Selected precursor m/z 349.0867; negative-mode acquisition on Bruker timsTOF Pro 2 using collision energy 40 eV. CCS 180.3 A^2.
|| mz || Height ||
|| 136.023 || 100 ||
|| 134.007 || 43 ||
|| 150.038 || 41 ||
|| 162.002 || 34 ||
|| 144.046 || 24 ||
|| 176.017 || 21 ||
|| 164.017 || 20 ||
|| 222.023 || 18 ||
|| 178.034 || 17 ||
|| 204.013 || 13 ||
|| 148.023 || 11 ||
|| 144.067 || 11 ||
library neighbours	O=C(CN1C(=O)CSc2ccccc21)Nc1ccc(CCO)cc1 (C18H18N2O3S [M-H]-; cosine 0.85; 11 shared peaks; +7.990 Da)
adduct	[M-H]-
neutral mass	350.0936
formula	C16H18N2O5S
fragments	162.002 C8H4NOS-, 150.038 C8H8NS-, 144.046 C9H6NO-, 136.023 C7H6NS-, 134.007 C7H4NS-
groups	carboxylic acid, amide, lactam, thioether, benzene ring, morpholine
smiles	O=C(O)CC1CN(C(=O)CN2C(=O)CSc3ccccc32)CCO1
